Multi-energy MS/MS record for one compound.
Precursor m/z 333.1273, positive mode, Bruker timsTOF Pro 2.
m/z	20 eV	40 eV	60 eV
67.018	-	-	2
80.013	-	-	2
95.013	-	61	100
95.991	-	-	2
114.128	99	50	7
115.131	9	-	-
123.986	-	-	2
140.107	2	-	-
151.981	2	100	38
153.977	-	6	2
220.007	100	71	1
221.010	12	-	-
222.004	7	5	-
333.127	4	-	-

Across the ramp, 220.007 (C10H6NO3S+) is the base peak at the low end and 95.013 (C5H3O2+) at the high end.
ADDUCT: [M+H]+
FORMULA: C17H20N2O3S
SMILES: O=C(Nc1ccsc1C(=O)N1CCCCCCC1)c1ccoc1
